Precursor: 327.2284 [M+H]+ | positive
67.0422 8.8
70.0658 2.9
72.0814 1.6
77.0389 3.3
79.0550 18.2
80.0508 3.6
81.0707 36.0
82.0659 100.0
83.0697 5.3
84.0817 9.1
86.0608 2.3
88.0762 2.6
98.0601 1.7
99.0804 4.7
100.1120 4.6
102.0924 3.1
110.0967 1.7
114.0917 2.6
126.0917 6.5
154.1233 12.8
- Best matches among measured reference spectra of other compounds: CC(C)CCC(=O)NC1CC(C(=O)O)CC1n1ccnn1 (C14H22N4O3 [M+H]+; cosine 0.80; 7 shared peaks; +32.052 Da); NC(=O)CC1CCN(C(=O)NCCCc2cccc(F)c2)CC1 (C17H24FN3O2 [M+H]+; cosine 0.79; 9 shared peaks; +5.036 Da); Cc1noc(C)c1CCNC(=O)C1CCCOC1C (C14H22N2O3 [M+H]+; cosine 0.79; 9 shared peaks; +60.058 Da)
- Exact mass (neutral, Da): 326.2206
- Composition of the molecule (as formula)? C17H30N2O4
- Elucidated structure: CC1CN(C(=O)C(C)OCC2CCCCO2)CC2(CCNC2)O1
- MS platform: Bruker timsTOF Pro 2
- Collision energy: 60 eV
- Collision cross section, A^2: 176.6
